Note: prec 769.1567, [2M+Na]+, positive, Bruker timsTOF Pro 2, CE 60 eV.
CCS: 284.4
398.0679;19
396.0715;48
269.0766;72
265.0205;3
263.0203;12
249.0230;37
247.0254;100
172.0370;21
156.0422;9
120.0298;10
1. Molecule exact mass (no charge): 373.0829
2. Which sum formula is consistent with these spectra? C18H16ClN3O4
3. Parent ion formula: C36H32Cl2N6NaO8+
4. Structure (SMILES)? COc1ccc(-c2nonc2NC(=O)C(C)Oc2ccccc2Cl)cc1
